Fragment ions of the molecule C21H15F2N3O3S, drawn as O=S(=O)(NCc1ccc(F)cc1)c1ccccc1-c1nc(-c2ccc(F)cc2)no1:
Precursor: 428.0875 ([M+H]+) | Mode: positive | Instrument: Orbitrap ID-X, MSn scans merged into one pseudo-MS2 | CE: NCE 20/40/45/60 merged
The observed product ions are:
57.0134 (15), 59.0291 (5), 63.0228 (8), 83.0290 (36), 109.0446 (100, C7H6F+), 132.0443 (4), 147.0677 (6), 178.0322 (5), 243.0588 (3, C13H11N2OS+), 244.0664 (20), 271.0533 (5)
